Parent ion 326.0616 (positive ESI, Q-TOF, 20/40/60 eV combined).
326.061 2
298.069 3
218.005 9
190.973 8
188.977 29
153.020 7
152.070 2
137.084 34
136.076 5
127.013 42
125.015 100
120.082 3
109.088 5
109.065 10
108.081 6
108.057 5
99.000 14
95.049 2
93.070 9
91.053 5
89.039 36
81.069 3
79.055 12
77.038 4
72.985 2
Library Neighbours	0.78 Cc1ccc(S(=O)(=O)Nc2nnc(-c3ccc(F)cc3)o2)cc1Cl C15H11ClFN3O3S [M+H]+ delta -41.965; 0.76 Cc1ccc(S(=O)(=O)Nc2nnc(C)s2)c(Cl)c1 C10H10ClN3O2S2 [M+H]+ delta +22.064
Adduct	[M+H-H2O]+
Formula	C15H18ClNO4S
Precursor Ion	C15H17ClNO3S+
Diagnostic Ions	125.015 = chlorobenzyl
Smiles	C1CC2(CCN1S(=O)(=O)c1c(C)cccc1Cl)CC2C(=O)O
